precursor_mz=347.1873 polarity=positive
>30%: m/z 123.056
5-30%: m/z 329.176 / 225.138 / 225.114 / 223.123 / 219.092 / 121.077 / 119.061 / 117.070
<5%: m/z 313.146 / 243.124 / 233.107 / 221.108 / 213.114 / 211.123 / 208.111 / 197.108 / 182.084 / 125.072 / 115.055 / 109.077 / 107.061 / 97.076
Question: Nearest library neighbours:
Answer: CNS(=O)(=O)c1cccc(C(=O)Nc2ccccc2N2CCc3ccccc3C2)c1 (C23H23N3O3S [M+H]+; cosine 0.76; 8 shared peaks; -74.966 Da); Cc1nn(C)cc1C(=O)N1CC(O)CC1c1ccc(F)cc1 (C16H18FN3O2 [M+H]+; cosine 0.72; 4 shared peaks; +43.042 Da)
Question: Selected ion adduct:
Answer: [M+H]+
Question: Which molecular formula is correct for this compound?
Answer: C21H22N4O
Question: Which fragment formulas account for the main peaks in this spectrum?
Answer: 329.176 C21H21N4+; 225.138 C15H17N2+; 225.114 C13H13N4+; 223.123 C15H15N2+; 219.092 C15H11N2+; 123.056 C6H7N2O+; 119.061 C7H7N2+; 117.070 C9H9+
Question: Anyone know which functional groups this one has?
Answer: amide, aniline nitrogen, benzene ring, pyrazole
Question: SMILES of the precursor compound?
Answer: c1cccc2c1CN(c1ccccc1NC(=O)c1n[nH]c(C)c1C)CC2
Question: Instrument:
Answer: Bruker timsTOF Pro 2
Question: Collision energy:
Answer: 40 eV
Question: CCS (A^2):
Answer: 182.7
